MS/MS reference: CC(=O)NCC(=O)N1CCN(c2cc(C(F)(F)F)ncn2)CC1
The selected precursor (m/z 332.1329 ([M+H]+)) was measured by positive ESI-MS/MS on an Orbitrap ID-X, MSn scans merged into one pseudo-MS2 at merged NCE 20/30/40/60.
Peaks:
**TALL (30-100%)** 190.0585, 233.1007, 290.1222, 332.1323
**MEDIUM (5-30%)** 44.0495, 72.0442, 100.0391, 125.0144, 147.0163, 163.0476, 216.0743
**SHORT (0-5%)** 143.0414
